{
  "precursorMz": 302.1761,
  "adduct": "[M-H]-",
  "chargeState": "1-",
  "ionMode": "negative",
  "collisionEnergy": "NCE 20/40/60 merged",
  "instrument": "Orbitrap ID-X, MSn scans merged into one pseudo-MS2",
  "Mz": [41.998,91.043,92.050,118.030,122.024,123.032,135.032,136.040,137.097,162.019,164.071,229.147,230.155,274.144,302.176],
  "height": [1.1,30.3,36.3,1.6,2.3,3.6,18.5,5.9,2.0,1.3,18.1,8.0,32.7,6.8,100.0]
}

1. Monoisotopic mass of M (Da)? 303.1834
2. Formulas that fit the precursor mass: C18H25NO3 (-0.2 ppm), C16H27F2NS (+0.5 ppm), C8H23F2N7O3 (+1.1 ppm); 9 CHNOPSFCl formulas within 5 ppm
3. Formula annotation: C18H25NO3
4. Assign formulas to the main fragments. 274.144 C16H20NO3-, 230.155 C15H20NO-, 229.147 C15H19NO-, 164.071 C9H10NO2-, 136.040 C7H6NO2-, 135.032 C7H5NO2-, 92.050 C6H6N-, 91.043 C6H5N-
5. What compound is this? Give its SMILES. CCOC(=O)c1ccc(NC(=O)CCC2CCCCC2)cc1
6. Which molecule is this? ethyl 4-[(3-cyclohexylpropanoyl)amino]benzoate
